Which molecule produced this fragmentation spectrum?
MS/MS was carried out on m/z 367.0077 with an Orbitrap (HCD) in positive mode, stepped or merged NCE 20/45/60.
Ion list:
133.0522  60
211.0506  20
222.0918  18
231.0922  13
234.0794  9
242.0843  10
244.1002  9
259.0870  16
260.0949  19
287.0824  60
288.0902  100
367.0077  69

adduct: [M+H]+
precursor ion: C18H12BrN2O2+
formula: C18H11BrN2O2
smiles: N#Cc1c(-c2ccccc2)cc(-c2cc(Br)ccc2O)[nH]c1=O
name: TCS PIM-1 1
